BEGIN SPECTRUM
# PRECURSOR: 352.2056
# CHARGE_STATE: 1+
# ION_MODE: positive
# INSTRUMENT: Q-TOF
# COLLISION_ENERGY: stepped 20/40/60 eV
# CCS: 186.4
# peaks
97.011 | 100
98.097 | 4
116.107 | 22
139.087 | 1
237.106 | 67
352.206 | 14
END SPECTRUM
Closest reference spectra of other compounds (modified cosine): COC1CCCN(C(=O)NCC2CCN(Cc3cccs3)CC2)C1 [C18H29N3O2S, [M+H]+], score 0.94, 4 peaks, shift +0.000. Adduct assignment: [M+H]+. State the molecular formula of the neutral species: C18H29N3O2S. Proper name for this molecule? 3-(1-hydroxyethyl)-N-({1-[(thiophen-2-yl)methyl]piperidin-4-yl}methyl)pyrrolidine-1-carboxamide. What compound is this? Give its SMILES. CC(O)C1CCN(C(=O)NCC2CCN(Cc3cccs3)CC2)C1.
